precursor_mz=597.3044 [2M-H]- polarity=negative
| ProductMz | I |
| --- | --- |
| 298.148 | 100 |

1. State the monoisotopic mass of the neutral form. 299.1555
2. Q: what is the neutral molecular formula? C15H25NO3S
3. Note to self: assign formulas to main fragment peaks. 298.148 C15H24NO3S-
4. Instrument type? Bruker timsTOF Pro 2
5. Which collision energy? 20 eV
6. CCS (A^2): 239.8
